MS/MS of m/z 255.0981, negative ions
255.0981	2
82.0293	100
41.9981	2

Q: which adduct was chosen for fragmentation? [M-H]-
Q: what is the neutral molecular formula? C11H16N2O5
Ion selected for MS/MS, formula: C11H15N2O5-
Write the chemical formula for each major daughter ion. 82.0293 C4H4NO-
Proposed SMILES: COCC(C)(CC(=O)O)NC(=O)c1cc(C)on1
Instrument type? Orbitrap ID-X
Energy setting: NCE 20
